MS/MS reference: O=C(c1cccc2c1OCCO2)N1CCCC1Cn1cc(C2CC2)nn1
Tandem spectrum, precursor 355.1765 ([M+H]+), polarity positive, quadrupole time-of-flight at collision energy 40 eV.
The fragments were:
163.0394 58 C9H7O3+
190.0870 9 C11H12NO2+
218.0823 2 C12H12NO3+
246.1132 100 C14H16NO3+
